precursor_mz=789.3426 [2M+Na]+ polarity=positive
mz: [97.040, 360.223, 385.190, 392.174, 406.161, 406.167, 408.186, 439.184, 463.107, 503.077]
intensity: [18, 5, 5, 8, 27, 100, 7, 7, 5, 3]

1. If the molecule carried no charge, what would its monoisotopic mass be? 383.1758
2. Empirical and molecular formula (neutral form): C20H22FN5O2
3. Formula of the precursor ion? C40H44F2N10NaO4+
4. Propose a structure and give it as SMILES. c1(-n2ncc(C(=O)NCC3CCCOC3c3cn[nH]c3)c2C)ccc(F)cc1
5. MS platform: Bruker timsTOF Pro 2
6. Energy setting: 20/40/60 eV combined
